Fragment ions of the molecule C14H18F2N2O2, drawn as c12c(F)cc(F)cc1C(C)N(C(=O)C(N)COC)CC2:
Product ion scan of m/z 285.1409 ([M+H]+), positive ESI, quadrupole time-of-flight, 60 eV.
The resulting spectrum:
74.0613; 0.080 (C3H8NO+) | 109.0456; 0.074 | 127.0364; 1.000 (C7H5F2+) | 136.0560; 0.100 (C8H7FN+) | 146.0529; 0.056 (C10H7F+) | 152.0446; 0.089 (C9H6F2+) | 155.0548; 0.091 (C8H7F2N+) | 167.0679; 0.159 (C10H9F2+)
CCS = 167.5
